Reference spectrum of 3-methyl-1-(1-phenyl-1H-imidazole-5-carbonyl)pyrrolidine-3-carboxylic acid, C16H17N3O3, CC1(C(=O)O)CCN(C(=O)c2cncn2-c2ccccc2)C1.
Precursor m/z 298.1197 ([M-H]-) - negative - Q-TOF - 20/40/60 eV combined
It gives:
mz,intensity
67.029,30
92.050,393
116.052,21
143.061,499
186.067,693
254.130,648
298.119,999
